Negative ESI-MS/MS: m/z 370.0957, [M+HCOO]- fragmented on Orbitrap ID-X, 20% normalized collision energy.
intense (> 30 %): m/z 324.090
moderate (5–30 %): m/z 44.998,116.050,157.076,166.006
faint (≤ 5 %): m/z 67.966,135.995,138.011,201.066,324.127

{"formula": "C18H16ClN3O", "groups": "amide, benzene ring, pyrazole, aryl chloride", "smiles": "Cc1cc(C(=O)NCc2ccc(Cl)cc2)n(-c2ccccc2)n1", "name": "N-[(4-CHLOROPHENYL)METHYL]-3-METHYL-1-PHENYL-1H-PYRAZOLE-5-CARBOXAMIDE"}
